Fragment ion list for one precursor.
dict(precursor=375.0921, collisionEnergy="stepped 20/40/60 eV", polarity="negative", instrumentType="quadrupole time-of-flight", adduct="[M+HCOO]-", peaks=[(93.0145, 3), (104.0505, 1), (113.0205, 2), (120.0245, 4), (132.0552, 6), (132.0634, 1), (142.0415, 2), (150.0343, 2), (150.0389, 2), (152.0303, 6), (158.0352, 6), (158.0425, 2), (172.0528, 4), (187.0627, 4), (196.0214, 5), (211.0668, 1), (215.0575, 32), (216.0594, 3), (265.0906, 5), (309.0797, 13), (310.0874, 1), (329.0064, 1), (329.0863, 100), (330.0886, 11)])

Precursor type [M+HCOO]-; M(neutral) = 375.0921 - 44.9982 = 330.0939 Da.
Accurate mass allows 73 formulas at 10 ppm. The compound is C16H12F2N4O2 (+3.2 ppm, 12 rings plus double bonds).
Formulas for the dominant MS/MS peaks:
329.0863 C16H11F2N4O2-, loss of formic acid from the adduct (CH2O2)
309.0797 C16H10FN4O2-, loss of CH3FO2
215.0575 C10H7N4O2-, loss of C7H6F2O2
196.0214 C9H4F2NO2-, loss of C8H9N3O2
187.0627 C9H7N4O-, loss of C8H6F2O3
158.0352 C8H4N3O-, loss of C9H9F2NO3
152.0303 C8H4F2N-, loss of C9H9N3O4
132.0552 C7H6N3-, loss of C10H7F2NO4
120.0245 C7H3FN-, loss of C10H10FN3O4
Matched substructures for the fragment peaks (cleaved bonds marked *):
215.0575 *C(=O)NCC(=O)Nc1ccc2c[nH]nc2c1
196.0214 *C(=O)CNC(=O)c1ccc(F)cc1F
187.0627 *NCC(=O)Nc1ccc2c[nH]nc2c1
158.0352 *C(=O)Nc1ccc2c[nH]nc2c1
Match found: C16H12F2N4O2 / c1[nH]nc2cc(NC(=O)CNC(=O)c3ccc(F)cc3F)ccc12
